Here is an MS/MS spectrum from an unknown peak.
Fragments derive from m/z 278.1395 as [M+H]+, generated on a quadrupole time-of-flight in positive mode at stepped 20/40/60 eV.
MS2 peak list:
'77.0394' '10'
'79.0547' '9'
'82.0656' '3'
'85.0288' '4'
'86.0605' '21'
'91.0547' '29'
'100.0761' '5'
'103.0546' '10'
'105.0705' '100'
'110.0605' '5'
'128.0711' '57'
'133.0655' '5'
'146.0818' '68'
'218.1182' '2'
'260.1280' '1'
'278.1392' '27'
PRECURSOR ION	C15H20NO4+
DIAGNOSTIC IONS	100.0761 = methylene-morpholinium; 91.0547 = benzyl/tropylium; 77.0394 = phenyl
FORMULA	C15H19NO4
RDBE	7
GROUPS	carboxylic acid, amide, benzene ring, morpholine
SMILES	O=C(O)CC1CN(C(=O)CCc2ccccc2)CCO1
NAME	2-[4-(3-phenylpropanoyl)morpholin-2-yl]acetic acid
